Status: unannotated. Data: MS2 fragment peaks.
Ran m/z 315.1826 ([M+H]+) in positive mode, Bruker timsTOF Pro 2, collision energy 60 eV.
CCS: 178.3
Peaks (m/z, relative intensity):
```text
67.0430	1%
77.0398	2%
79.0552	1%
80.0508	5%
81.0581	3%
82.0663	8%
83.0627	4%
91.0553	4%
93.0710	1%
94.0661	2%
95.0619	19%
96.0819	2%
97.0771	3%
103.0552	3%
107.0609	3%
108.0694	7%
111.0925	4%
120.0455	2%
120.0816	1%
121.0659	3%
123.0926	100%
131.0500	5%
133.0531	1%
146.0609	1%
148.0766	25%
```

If [M+H]+ is correct, the neutral compound is 315.1826 - 1.0073 = 314.1753 Da.
Elemental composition C17H22N4O2 (+3.3 ppm, RDBE 9), picked from 27 formulas within 10 ppm.
Reading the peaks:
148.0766 C9H10NO+, loss of C8H13N3O
123.0926 C7H11N2+, loss of C10H12N2O2
108.0694 C6H8N2+, loss of C11H15N2O2
95.0619 C5H7N2+, loss of C12H16N2O2
80.0508 C5H6N+, loss of C12H17N3O2
Our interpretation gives N-[(3-ethyl-1-methyl-1H-pyrazol-4-yl)methyl]-2,3,4,5-tetrahydro-1,4-benzoxazepine-5-carboxamide (C17H22N4O2): CCc1nn(C)cc1CNC(=O)C1NCCOc2ccccc21
